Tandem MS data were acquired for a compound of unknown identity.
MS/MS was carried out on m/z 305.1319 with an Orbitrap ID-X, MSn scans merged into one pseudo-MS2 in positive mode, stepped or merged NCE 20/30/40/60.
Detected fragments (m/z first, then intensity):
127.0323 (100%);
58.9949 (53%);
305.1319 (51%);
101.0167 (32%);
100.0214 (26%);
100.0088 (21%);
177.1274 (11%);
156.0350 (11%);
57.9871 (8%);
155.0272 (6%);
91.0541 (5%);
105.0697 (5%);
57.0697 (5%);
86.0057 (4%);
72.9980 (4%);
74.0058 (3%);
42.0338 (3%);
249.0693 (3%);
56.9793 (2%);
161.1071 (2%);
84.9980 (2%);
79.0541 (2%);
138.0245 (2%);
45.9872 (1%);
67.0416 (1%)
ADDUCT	[M+H]+
PRECURSOR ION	C16H21N2O2S+
FRAGMENTS	177.1274 C12H17O+, 156.0350 C6H8N2OS+, 155.0272 C6H7N2OS+, 127.0323 C5H7N2S+, 105.0697 C8H9+, 101.0167 C3H5N2S+, 100.0088 C3H4N2S+, 91.0541 C7H7+
FORMULA	C16H20N2O2S
NAME	2-(4-tert-butylphenoxy)-N-(1,3-thiazol-2-yl)propanamide
SMILES	CC(Oc1ccc(C(C)(C)C)cc1)C(=O)Nc1nccs1
